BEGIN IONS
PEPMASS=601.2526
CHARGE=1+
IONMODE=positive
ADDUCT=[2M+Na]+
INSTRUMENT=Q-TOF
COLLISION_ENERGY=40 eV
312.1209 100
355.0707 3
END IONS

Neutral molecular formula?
C16H19NO4
Label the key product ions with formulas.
312.1209 C16H19NNaO4+
